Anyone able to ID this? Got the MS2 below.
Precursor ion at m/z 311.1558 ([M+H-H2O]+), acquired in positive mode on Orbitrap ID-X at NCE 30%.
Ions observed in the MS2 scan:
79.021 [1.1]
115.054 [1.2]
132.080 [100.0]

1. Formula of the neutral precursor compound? C19H21FN2O2
2. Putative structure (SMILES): C1c2ccccc2C(O)C1NC(=O)NC(C)Cc1ccccc1F
